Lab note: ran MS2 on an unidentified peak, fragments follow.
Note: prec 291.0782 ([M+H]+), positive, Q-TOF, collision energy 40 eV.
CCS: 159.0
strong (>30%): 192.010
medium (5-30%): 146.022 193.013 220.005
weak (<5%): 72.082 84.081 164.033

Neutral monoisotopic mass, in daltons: 290.0701. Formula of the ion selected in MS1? C12H14F3N2OS+. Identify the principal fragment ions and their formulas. 220.005 C8H5F3NOS+, 192.010 C7H5F3NS+, 146.022 C6H3F3N+. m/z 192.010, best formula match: C7H5F3NS+. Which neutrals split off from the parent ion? C4H9N (pyrrolidine) to 220.005. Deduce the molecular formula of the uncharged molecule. C12H13F3N2OS. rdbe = 6. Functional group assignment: amide, thioether, pyridine, pyrrolidine, trifluoromethyl. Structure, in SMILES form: O=C(CSc1ccc(C(F)(F)F)cn1)N1CCCC1.
